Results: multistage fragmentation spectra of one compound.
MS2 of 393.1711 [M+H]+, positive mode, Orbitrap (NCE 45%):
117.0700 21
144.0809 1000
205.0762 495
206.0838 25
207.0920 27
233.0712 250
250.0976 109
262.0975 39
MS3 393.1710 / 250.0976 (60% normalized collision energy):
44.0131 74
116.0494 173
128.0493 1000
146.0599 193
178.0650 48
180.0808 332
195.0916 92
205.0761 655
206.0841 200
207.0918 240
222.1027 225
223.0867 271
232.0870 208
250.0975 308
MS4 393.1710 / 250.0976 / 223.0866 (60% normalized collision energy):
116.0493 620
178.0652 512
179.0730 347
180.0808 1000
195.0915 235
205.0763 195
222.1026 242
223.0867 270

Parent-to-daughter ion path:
C25H21N4O+, minus C10H9N gives C15H12N3O+, minus CHN gives C14H11N2O+
Candidate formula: C25H20N4O
To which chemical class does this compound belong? Organoheterocyclic compounds > Quinolines and derivatives > Quinoline carboxamides
Q: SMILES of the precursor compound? O=C(NCCc1c[nH]c2ccccc12)c1cc(-c2cccnc2)nc2ccccc12
